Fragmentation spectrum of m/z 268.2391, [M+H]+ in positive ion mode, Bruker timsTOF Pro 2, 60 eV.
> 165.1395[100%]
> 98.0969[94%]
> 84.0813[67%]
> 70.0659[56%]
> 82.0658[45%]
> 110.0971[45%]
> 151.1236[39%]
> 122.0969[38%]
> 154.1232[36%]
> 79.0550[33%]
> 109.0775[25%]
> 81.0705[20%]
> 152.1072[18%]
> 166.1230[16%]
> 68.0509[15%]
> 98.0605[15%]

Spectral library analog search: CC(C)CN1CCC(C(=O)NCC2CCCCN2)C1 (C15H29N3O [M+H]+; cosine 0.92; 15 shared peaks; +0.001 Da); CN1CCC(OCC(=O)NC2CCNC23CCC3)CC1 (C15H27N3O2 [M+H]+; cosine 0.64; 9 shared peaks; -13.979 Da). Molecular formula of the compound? C15H29N3O. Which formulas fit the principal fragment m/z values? 165.1395 C10H17N2+; 98.0969 C6H12N+; 84.0813 C5H10N+. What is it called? 1-{1-[1-(2-methylpropyl)pyrrolidine-3-carbonyl]piperidin-2-yl}methanamine. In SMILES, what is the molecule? CC(C)CN1CCC(C(=O)N2CCCCC2CN)C1.
